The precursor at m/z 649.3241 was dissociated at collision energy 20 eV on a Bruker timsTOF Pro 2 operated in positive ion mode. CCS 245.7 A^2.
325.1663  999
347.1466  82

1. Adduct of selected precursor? [2M+H]+
2. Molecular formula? C18H20N4O2
3. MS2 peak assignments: 325.1663 C18H21N4O2+
